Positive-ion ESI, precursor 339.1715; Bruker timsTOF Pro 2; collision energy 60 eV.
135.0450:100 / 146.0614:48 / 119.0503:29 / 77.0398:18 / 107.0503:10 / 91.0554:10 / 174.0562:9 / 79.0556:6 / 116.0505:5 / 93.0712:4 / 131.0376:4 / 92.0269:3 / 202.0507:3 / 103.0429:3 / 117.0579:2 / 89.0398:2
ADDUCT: [M+H]+
CANDIDATE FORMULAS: C10H20F6N6 (-3.4 ppm), C11H27N6O2PS (-3.4 ppm), C20H22N2O3 (+3.5 ppm); 45 CHNOPSFCl formulas within 10 ppm
FORMULA: C20H22N2O3
FRAGMENTS: 146.0614 C9H8NO+; 119.0503 C8H7O+; 77.0398 C6H5+
DIAGNOSTIC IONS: 77.0398 = phenyl
GROUPS: amide, methoxy, benzene ring
SMILES: COc1ccc(-c2ocnc2C(=O)N2CC3(CCC3)C2C2CC2)cc1
